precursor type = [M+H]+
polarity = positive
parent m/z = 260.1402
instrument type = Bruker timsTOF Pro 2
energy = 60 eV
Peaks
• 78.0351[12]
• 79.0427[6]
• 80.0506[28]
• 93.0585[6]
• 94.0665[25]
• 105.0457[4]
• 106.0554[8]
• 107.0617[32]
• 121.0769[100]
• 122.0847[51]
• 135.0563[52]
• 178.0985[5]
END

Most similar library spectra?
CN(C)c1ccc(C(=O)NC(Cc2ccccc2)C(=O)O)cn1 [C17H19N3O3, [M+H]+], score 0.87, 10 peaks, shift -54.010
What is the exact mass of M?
259.1321
Possible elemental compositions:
C9H20F3N3S (-0.3 ppm), C11H18FN3O3 (-1.1 ppm), C14H17N3O2 (+3.3 ppm), C9H17F4N3O (+8.3 ppm), C11H21N3O2S (-9.7 ppm); 13 CHNOPSFCl formulas within 10 ppm
From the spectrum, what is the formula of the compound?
C14H17N3O2
Calc. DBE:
8
Which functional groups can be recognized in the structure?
amide; pyridine; furan
Tentative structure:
CN(Cc1ccco1)C(=O)c1ccc(N(C)C)nc1
